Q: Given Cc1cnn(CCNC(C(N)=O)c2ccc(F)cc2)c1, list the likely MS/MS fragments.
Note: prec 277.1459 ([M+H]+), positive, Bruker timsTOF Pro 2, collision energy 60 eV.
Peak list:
77.039 (45), 83.030 (3), 83.061 (5), 95.030 (8), 97.045 (100), 101.039 (3), 102.046 (3), 103.055 (63), 108.038 (2), 109.045 (12), 109.075 (3), 123.061 (34), 124.056 (89), 133.046 (3), 135.048 (10), 150.072 (4)
